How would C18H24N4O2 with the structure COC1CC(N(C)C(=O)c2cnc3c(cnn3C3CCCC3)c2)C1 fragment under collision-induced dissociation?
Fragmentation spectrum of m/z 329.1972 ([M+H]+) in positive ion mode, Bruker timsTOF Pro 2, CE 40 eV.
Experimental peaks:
118.0403;11 (C6H4N3+), 146.0355;100 (C7H4N3O+), 148.0512;6 (C7H6N3O+), 214.0983;39 (C12H12N3O+)
CCS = 187.1
